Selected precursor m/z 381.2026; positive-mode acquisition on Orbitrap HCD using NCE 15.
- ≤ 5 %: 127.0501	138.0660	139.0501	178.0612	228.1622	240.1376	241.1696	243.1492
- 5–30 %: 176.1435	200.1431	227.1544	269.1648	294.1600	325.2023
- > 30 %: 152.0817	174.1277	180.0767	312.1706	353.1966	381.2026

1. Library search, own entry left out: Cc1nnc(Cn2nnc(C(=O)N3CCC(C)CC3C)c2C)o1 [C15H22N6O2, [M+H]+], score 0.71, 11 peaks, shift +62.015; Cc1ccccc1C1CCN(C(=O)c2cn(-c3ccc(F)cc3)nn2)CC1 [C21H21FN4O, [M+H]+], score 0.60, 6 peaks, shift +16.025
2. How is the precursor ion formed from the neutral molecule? [M+H]+
3. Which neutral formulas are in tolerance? C19H34ClFO2S (+0.3 ppm), C15H24F4N6O (+1.4 ppm), C20H24N6O2 (-2.0 ppm), C22H33ClOS (+3.3 ppm), C13H29N6O5P (+4.3 ppm); 33 CHNOPSFCl formulas within 5 ppm
4. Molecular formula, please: C20H24N6O2
5. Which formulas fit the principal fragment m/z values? 176.1435 C12H18N+; 174.1277 C12H16N+
6. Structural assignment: C(c1nnc(C)o1)n1nnc(C(=O)N2CCC(Cc3ccccc3)CC2)c1C
